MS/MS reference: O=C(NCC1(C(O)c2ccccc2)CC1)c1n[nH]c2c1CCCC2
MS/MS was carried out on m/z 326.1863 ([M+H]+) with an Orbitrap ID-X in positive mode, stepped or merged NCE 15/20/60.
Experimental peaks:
94.065/3 (C6H8N+),95.049/3,128.062/12 (C10H8+),143.085/19 (C11H11+),149.071/17 (C8H9N2O+),160.112/9 (C11H14N+),166.098/9 (C8H12N3O+),167.081/100,178.097/11 (C9H12N3O+),204.113/12 (C11H14N3O+),291.149/2 (C19H19N2O+),308.176/45 (C19H22N3O+).
